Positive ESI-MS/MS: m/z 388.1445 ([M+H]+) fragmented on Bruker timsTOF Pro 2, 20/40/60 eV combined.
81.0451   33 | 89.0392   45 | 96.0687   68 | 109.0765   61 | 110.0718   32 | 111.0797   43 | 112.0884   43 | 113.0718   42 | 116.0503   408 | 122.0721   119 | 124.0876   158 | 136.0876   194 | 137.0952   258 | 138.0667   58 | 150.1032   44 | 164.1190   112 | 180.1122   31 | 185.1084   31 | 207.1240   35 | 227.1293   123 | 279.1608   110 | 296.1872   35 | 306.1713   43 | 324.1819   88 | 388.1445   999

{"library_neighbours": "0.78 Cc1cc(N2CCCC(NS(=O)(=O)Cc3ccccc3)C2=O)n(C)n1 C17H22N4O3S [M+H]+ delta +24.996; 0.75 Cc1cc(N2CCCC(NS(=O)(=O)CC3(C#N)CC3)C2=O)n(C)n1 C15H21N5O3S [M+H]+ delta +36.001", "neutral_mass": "387.1365", "formula": "C18H21N5O3S", "smiles": "Cc1cc(N2CCCC(NS(=O)(=O)Cc3cccc(C#N)c3)C2=O)n(C)n1", "name": "1-(3-cyanophenyl)-N-[1-(1,3-dimethyl-1H-pyrazol-5-yl)-2-oxopiperidin-3-yl]methanesulfonamide"}
